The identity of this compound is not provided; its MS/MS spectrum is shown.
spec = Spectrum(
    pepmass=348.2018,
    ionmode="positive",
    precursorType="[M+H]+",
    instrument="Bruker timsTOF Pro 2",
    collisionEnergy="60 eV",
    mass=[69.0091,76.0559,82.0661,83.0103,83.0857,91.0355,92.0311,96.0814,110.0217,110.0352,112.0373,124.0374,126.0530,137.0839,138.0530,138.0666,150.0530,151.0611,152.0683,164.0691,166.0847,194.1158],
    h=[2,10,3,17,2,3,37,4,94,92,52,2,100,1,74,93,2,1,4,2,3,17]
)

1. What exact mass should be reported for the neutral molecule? 347.1933
2. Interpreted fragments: 138.0666 C6H8N3O+; 138.0530 C5H7F3N+; 126.0530 C4H7F3N+; 110.0352 C4H4N3O+; 110.0217 C3H3F3N+
3. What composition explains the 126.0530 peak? C4H7F3N+
4. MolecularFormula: C15H24F3N5O
5. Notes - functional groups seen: amide; tertiary amine; piperidine; trifluoromethyl
6. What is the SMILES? FC(F)(F)CN1CCC(C(C)NC(=O)c2nn(CC)nc2C)CC1
